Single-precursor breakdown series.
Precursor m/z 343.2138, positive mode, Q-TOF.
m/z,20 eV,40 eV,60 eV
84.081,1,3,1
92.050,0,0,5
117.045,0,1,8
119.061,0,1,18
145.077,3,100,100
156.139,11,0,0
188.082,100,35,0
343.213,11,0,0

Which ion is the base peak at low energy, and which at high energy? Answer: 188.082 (C10H10N3O+) and 145.077 (C9H9N2+), respectively.
1. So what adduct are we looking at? [M+H]+
2. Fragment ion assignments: 188.082 C10H10N3O+, 156.139 C9H18NO+, 145.077 C9H9N2+, 119.061 C7H7N2+
3. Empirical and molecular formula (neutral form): C19H26N4O2
4. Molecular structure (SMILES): Cc1cccc2nc(CNC(=O)N3CCC(OCC4CC4)CC3)cn12
